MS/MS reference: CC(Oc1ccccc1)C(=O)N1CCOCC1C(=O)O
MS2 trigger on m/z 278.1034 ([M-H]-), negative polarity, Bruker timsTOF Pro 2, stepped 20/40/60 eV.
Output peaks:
moderate [5-30%]: m/z 71.016 / 278.107
intense [above 30% of base peak]: m/z 93.034 [C6H5O-] / 165.056
